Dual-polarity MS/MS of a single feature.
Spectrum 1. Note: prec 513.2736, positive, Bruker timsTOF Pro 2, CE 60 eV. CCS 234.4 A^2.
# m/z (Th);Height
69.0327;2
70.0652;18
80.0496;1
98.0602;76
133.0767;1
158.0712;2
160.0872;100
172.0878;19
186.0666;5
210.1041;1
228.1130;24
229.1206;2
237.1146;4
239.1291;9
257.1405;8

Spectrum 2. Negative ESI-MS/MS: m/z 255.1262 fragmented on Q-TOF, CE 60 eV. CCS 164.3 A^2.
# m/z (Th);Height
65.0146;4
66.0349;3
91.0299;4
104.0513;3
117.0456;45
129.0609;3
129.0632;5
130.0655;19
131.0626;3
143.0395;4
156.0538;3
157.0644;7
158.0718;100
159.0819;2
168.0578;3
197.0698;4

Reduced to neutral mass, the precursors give 256.1332 from 513.2736 as [2M+H]+; 256.1335 from 255.1262 as [M-H]-.
Neutral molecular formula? C14H16N4O
Determine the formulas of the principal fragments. from the [2M+H]+ precursor, 228.1130 C13H14N3O+, 172.0878 C10H10N3+, 160.0872 C9H10N3+, 98.0602 C5H8NO+, 70.0652 C4H8N+
Putative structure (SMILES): O=C(Nc1cccc(-c2cc[nH]n2)c1)C1CCNC1
